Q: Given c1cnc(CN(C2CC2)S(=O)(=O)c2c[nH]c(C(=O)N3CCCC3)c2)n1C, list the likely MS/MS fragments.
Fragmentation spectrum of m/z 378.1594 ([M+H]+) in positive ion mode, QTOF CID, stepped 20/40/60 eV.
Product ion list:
- 378.1603 323
- 307.0862 60
- 95.0608 1000
CCS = 193.9
